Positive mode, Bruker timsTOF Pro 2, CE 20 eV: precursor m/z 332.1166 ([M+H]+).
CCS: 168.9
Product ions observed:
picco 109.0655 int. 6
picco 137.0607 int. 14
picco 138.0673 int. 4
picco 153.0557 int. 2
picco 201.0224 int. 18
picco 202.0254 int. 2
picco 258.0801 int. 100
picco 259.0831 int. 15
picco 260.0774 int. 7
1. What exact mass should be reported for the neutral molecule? 331.1090
2. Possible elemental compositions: C14H21NO6S (+1.1 ppm), C8H20ClFN7O2P (+1.4 ppm), C15H17N5O2S (-2.9 ppm), C9H22ClN5O4S (+3.7 ppm), C12H20F3NO4S (+8.5 ppm); 60 CHNOPSFCl formulas within 10 ppm
3. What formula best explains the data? C14H21NO6S
4. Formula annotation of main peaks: 258.0801 C11H16NO4S+, 201.0224 C8H9O4S+, 137.0607 C8H9O2+, 109.0655 C7H9O+
5. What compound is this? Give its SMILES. CCOC(=O)C(C)N(C)S(=O)(=O)c1cc(OC)ccc1OC
6. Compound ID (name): ethyl 2-(N-methyl-2,5-dimethoxybenzenesulfonamido)propanoate
